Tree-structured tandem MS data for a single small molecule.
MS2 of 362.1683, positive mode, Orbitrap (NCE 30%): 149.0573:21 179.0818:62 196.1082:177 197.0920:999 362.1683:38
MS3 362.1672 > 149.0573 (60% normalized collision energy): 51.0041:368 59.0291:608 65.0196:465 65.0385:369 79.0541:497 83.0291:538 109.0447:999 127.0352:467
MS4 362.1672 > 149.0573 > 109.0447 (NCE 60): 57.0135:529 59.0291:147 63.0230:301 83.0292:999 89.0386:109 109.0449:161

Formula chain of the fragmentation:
C16H23F3N3O3+ -(C9H15N3O3)-> C7H8F3+ -(F2H2)-> C7H6F+
adduct: [M+H]+
formula: C16H22F3N3O3
smiles: CC1Cc2c(C(=O)NC3CCC(O)(C(F)(F)F)CC3)n[nH]c2C(C)O1
